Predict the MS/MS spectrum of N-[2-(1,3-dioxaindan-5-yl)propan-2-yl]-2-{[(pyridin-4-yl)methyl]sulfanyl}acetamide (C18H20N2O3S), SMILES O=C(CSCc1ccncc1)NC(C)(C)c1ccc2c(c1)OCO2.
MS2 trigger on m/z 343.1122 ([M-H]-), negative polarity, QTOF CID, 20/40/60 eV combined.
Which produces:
133.065 (11) [C9H9O-]
220.097 (92) [C12H14NO3-]
220.102 (54)
309.128 (50)
343.113 (100) [C18H19N2O3S-]
